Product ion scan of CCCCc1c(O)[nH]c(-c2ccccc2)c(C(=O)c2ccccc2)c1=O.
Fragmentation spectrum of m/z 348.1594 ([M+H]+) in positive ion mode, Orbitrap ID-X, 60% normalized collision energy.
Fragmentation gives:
x=57.070 y=50 "C4H9+"
x=68.997 y=3
x=83.012 y=4
x=95.049 y=8
x=97.064 y=3
x=105.033 y=100 "C7H5O+"
x=125.059 y=35
x=129.033 y=5
x=142.065 y=6 "C10H8N+"
x=146.060 y=4 "C9H8NO+"
x=184.112 y=5 "C13H14N+"
x=210.055 y=14 "C13H8NO2+"
x=226.050 y=7 "C13H8NO3+"
x=250.086 y=5 "C16H12NO2+"
x=270.113 y=16 "C16H16NO3+"
